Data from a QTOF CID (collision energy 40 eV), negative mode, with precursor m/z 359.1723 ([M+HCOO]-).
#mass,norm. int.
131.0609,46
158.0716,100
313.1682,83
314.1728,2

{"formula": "C17H22N4O2", "fragments": "313.1682 C17H21N4O2-, 158.0716 C9H8N3-, 131.0609 C8H7N2-", "neutral_losses": "CH2O2 (formic acid from the adduct) to 313.1682", "groups": "amide, alcohol, pyridine, pyrazole", "smiles": "Cn1cc(-c2cncc(C(=O)NC3CCC(CO)CC3)c2)cn1", "name": "5-(1-methyl-1H-pyrazol-4-yl)-N-[(1r,4r)-4-(hydroxymethyl)cyclohexyl]pyridine-3-carboxamide"}
